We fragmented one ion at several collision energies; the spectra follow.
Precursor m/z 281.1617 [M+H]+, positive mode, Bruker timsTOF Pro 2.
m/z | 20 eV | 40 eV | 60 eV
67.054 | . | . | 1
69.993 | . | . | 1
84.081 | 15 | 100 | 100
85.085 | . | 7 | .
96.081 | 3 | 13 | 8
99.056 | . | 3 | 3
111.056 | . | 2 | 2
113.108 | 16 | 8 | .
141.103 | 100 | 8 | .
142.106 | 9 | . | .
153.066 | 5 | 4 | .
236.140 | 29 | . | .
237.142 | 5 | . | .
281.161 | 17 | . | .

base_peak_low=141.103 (C7H13N2O+); base_peak_high=84.081 (C5H10N+)
1. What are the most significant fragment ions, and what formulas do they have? 236.140 C12H18N3O2+, 141.103 C7H13N2O+, 113.108 C6H13N2+, 96.081 C6H10N+, 84.081 C5H10N+
2. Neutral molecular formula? C13H20N4O3
3. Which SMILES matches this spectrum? Cc1cc(NC(=O)CCN2CCCCC2C(N)=O)no1
